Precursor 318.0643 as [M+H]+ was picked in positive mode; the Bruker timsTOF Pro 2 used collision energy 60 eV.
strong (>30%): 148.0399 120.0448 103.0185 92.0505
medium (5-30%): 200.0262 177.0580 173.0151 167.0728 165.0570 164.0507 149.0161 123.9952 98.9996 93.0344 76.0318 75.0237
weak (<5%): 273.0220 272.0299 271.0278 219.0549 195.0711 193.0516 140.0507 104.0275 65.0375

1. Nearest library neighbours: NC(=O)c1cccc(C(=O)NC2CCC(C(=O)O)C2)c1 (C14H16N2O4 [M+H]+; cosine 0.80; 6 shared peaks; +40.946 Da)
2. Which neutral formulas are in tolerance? C15H12ClN3O3 (+1.0 ppm), C11H13FN3O5P (-2.1 ppm), C15H15Cl2F2N (+6.5 ppm), C8H8F5N5O3 (+7.2 ppm); 68 CHNOPSFCl formulas within 10 ppm
3. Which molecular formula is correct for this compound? C15H12ClN3O3
4. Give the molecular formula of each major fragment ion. 200.0262 C12H7ClN+; 148.0399 C8H6NO2+; 123.9952 C6H3ClN+; 120.0448 C7H6NO+; 103.0185 C7H3O+; 92.0505 C6H6N+; 76.0318 C6H4+; 75.0237 C6H3+
5. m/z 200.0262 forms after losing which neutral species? C3H6N2O3
6. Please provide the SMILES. NC(=O)c1cccc(C(=O)Nc2ccc(Cl)c(C(N)=O)c2)c1
